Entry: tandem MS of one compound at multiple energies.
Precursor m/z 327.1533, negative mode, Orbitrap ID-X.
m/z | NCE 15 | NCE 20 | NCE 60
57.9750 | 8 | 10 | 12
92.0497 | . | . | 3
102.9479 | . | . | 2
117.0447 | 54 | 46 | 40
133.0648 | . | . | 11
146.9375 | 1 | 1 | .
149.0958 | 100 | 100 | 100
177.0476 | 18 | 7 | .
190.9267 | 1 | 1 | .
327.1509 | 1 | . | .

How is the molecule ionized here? [M-H]-. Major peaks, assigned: 133.0648 C9H9O-; 57.9750 CNS-. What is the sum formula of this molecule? C19H24N2OS. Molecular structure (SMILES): c1ccccc1NC(=S)NCCOc1ccc(C(C)(C)C)cc1.
